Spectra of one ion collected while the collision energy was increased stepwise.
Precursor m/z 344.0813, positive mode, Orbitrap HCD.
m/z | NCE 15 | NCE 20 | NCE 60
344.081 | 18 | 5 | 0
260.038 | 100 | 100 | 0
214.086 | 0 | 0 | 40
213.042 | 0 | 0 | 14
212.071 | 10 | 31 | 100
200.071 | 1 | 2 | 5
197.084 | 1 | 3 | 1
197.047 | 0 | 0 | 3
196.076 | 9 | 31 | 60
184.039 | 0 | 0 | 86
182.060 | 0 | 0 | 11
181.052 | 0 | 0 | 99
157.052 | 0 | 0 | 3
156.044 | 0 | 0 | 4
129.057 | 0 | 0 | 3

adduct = [M+H]+
formula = C15H13N5O3S
smiles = CCN1C(=O)c2cccc3c(S(=O)(=O)Nc4ncn[nH]4)ccc1c23
name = 1-ethyl-2-oxo-N-(1H-1,2,4-triazol-3-yl)-1,2-dihydrobenzo[cd]indole-6-sulfonamide
